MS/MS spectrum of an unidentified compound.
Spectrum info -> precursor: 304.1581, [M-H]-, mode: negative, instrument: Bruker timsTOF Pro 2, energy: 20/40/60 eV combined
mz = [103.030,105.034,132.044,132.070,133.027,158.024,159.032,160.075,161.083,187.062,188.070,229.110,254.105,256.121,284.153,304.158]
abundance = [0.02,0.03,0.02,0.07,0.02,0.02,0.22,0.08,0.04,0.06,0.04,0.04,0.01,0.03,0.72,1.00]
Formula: C15H20FN5O
Smiles: C(C)n1cc(-c2n[nH]cc2C(=O)N2CCCCC(F)C2)cn1
Name: 1'-ethyl-4-(3-fluoroazepane-1-carbonyl)-1H,1'H-3,4'-bipyrazole
